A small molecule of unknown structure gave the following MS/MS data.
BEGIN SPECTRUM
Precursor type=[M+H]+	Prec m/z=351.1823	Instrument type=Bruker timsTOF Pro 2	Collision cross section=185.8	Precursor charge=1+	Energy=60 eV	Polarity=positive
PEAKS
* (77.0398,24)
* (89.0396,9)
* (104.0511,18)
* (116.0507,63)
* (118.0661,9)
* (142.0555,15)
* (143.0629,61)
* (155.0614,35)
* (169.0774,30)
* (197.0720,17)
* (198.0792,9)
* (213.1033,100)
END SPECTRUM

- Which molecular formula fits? C20H22N4O2
- Moieties: amide, methoxy, benzene ring, pyridine, pyrazole
- Give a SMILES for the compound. COc1ccc(N(C)C(=O)c2cc(C(C)C)n(-c3ccccc3)n2)cn1
